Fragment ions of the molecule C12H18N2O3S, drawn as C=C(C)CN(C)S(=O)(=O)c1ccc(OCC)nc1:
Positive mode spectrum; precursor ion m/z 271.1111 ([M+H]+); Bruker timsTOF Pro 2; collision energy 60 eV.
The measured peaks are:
**abundant** 95.0368 [C5H5NO+]
**less abundant** 76.0181 [C5H2N+], 77.0261 [C5H3N+], 78.0335 [C5H4N+], 123.0565
**low abundance** 79.0184 [C5H3O+], 83.0365, 84.0441, 84.0811 [C5H10N+], 94.0289 [C5H4NO+], 105.0448, 112.0396, 187.0172 [C6H7N2O3S+]
CCS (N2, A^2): 161.8
